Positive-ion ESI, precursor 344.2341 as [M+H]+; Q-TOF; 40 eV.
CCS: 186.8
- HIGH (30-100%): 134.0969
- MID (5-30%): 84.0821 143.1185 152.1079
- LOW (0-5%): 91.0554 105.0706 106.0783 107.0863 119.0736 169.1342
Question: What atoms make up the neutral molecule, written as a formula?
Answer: C20H29N3O2
Question: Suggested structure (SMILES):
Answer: Cc1cc(C)cc(NCCC(=O)NC2CCN(C(=O)C3CC3)CC2)c1
Question: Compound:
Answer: N-(1-cyclopropanecarbonylpiperidin-4-yl)-3-[(3,5-dimethylphenyl)amino]propanamide
